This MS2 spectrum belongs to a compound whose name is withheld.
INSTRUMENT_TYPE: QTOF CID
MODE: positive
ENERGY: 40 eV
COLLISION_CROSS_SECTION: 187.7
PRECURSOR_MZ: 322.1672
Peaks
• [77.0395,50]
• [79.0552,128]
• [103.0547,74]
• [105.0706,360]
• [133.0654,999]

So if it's [M+H]+, the molecule itself is 322.1672 - 1.0073 = 321.1599 Da.
10 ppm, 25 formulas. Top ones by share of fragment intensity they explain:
C15H20FN5O2 -0.6 ppm, 100%
C16H24N3O2P -2.1 ppm, 100%
C18H19N5O +3.0 ppm, 100%
C13H19F4N5 +7.1 ppm, 100%
C17H23NO5 +7.2 ppm, 100%
NOTE: C18H19N5O and C13H19F4N5 tie on coverage -> reporting C18H19N5O (+3.0 ppm, RDBE 12)
Proposed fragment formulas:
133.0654 C9H9O+, loss of C9H11N5
105.0706 C8H9+, loss of C10H11N5O
103.0547 C8H7+, loss of C10H13N5O
79.0552 C6H7+, loss of C12H13N5O
77.0395 C6H5+, loss of C12H15N5O; phenyl
Hence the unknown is c1(N2CCN(C(=O)c3ccc(CC)cc3)CC2)cnc(C#N)cn1, corresponding to C18H19N5O.
